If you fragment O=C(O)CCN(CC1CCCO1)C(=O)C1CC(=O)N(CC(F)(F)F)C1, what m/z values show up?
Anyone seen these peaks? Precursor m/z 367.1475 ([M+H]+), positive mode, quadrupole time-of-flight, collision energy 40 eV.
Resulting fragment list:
<x>67.054 70.065 84.044 84.081 85.065 96.081 112.037 114.092 126.053 138.053 146.041 154.050 156.103 166.048 174.113 223.070</x>
<i>5 22 7 5 27 14 20 100 20 12 16 11 10 56 26 8</i>
<ann>"C5H7+" "C4H8N+" "C4H6NO+" "C5H10N+" "C5H9O+" "C6H10N+" "C3H5F3N+" "C6H12NO+" "C4H7F3N+" "C5H7F3N+" "C6H6F2NO+" "C7H8NO3+" "C8H14NO2+" "C6H7F3NO+" "C8H16NO3+" "C8H10F3N2O2+"</ann>
Collision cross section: 178.8
